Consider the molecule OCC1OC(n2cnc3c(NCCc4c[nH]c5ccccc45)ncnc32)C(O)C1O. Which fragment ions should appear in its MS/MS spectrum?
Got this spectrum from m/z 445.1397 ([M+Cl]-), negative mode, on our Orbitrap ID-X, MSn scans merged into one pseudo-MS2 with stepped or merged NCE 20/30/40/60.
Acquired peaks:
mz;abundance;Annotation
107.0362;212;
134.0470;845;C5H4N5-
277.1196;999;
445.1378;377;
